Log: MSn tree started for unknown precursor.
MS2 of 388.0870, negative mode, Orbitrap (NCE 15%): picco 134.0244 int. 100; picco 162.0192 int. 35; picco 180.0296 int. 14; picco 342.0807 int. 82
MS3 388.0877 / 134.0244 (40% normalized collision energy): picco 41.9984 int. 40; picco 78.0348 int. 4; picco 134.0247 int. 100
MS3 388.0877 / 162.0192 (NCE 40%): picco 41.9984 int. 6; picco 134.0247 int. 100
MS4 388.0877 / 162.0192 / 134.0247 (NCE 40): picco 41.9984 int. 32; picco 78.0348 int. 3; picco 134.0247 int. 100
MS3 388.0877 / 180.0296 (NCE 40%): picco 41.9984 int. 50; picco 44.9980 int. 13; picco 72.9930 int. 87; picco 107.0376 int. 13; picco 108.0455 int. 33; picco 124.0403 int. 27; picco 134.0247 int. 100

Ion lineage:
C15H18NO11-, minus C8H14O9 gives C7H4NO2-
C15H18NO11-, minus C7H14O8 gives C8H4NO3-, minus CO gives C7H4NO2-
C15H18NO11-, minus C7H12O7 gives C8H6NO4-
adduct	[M+HCOO]-
formula	C14H17NO9
smiles	O=C1C(OC2OC(CO)C(O)C(O)C2O)Oc2ccccc2N1O
name	DIBOA beta-D-glucoside
main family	Acanthaceae
